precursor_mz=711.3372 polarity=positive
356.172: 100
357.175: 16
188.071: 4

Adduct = [2M+H]+
Formula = C18H21N5O3
Precursor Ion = C36H43N10O6+
Fragments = 356.172 C18H22N5O3+; 188.071 C11H10NO2+
Smiles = CN1C(=O)CCc2cc(C(=O)N3CCCCC3c3nc(=O)[nH][nH]3)ccc21
Instrument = Bruker timsTOF Pro 2
Collision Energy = 20 eV
Ccs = 267.6
